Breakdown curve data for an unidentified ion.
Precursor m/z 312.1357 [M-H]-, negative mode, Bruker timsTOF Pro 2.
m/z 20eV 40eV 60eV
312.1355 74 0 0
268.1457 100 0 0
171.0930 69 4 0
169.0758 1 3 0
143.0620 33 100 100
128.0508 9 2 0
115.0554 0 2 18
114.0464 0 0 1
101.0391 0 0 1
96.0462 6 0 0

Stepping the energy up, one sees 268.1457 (C16H18N3O-) lose its lead to 143.0620 (C9H7N2-).
Predicted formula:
C17H19N3O3
Suggested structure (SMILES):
C1(C)(C(=O)O)CN(C(=O)c2cnn(CC)c2-c2ccccc2)C1
